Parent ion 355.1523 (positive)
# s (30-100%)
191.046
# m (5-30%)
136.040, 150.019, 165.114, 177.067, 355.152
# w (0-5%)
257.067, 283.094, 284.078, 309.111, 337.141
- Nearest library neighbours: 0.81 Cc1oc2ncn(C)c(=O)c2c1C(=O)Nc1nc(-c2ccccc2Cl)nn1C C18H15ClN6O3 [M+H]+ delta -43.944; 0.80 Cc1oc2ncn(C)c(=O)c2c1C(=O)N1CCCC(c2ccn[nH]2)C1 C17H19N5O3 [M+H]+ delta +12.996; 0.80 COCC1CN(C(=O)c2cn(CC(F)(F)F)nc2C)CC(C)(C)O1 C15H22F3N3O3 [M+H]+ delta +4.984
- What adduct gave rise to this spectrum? [M+H]+
- Provide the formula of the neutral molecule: C17H18N6O3
- Ion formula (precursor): C17H19N6O3+
- Assigned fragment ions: 284.078 C13H10N5O3+, 191.046 C9H7N2O3+, 165.114 C8H13N4+
- Anyone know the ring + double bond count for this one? 12
- Give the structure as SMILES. Cc1oc2ncn(C)c(=O)c2c1C(=O)Nc1cncnc1N1CCCC1
- MS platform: Bruker timsTOF Pro 2
- Collision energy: 40 eV
- Collision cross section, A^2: 182.9
